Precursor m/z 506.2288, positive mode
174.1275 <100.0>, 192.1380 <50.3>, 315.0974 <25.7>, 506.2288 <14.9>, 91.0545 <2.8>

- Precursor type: [M+H]+
- Neutral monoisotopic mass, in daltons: 505.2213
- Anyone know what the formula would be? C28H31N3O6
- Predicted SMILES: COC(=O)C1=C(C)NC(C)=C(C(=O)OC2CCCN(Cc3ccccc3)C2)C1c1cccc([N+](=O)[O-])c1
- Compound: Benidipine
- Instrument: Orbitrap ID-X
- Energy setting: NCE 20
